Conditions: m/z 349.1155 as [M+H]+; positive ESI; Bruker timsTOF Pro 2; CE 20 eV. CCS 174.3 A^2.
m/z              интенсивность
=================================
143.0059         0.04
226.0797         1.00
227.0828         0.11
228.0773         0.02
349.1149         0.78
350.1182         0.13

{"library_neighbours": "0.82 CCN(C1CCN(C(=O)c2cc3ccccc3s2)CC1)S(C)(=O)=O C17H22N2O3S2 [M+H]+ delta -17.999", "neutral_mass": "348.1075", "candidate_formulas": "C8H13F5N8O2 (+0.2 ppm), C15H22ClFN2O2S (+2.2 ppm), C20H19ClF2O (-2.9 ppm), C13H18F6N2S (-3.6 ppm), C10H22FN2O8P (-4.5 ppm); 97 CHNOPSFCl formulas within 10 ppm", "formula": "C15H22ClFN2O2S", "fragments": "226.0797 C12H14ClFN+, 143.0059 C7H5ClF+", "rdbe": "5", "smiles": "c1cc(F)cc(CN2CCC(N(CC)S(C)(=O)=O)CC2)c1Cl"}
